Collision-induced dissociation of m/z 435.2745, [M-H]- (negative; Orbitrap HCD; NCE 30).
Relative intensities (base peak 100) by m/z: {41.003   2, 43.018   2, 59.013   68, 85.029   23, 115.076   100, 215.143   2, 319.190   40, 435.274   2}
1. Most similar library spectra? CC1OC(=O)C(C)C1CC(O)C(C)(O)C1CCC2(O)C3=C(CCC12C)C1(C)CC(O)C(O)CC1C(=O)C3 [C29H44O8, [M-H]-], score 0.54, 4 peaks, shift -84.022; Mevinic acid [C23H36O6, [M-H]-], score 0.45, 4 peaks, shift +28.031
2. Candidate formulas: C25H40O6 (-1.6 ppm), C21H36F4N4O (-1.7 ppm), C21H37ClN8 (-2.7 ppm), C18H40N6O4S (-3.2 ppm); 25 CHNOPSFCl formulas within 5 ppm
3. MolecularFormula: C25H40O6
4. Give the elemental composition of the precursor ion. C25H39O6-
5. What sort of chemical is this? Organic acids and derivatives > Hydroxy acids and derivatives > Medium-chain hydroxy acids and derivatives
6. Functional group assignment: carboxylic acid; ester; alcohol
7. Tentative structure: CCC(C)(C)C(=O)OC1CC(C)C=C2C=CC(C)C(CCC(O)CC(O)CC(=O)O)C21
8. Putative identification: Simvastatin acid
